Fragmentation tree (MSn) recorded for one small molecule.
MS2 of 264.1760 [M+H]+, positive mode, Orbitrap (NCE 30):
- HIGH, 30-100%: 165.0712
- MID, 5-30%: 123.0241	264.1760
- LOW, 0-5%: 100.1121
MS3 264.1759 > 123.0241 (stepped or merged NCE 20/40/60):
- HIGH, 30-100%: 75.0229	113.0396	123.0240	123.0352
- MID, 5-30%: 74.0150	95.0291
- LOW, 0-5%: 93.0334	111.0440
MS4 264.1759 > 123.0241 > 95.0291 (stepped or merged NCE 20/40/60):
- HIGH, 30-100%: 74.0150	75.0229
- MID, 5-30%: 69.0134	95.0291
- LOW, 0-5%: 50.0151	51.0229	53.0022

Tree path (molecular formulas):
C16H23FNO+ -(C9H19N)-> C7H4FO+ -(CO)-> C6H4F+
Q: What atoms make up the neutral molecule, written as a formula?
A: C16H22FNO
Q: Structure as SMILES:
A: CC1CCN(CCCC(=O)c2ccc(F)cc2)CC1
Q: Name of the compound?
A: Melperone
